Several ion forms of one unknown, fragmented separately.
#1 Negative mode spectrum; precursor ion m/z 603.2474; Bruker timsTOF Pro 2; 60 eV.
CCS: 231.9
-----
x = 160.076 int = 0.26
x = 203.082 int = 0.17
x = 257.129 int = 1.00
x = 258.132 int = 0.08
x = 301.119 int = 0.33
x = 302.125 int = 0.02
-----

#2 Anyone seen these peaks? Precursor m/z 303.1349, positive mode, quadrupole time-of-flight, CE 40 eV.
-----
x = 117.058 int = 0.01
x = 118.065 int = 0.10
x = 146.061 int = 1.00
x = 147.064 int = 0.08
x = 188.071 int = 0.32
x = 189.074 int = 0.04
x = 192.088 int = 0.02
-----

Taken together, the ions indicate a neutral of 302.1273 from 603.2474 as [2M-H]-, 302.1276 from 303.1349 as [M+H]+.
Question: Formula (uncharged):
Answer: C16H18N2O4
Question: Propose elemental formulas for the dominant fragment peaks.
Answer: from the [M+H]+ precursor, 188.071 C11H10NO2+; 146.061 C9H8NO+; 118.065 C8H8N+
Question: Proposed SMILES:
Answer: CC(=O)N1CCc2cc(C(=O)N3CCC(C(=O)O)C3)ccc21
Question: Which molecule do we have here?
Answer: 1-(1-acetyl-2,3-dihydro-1H-indole-5-carbonyl)pyrrolidine-3-carboxylic acid
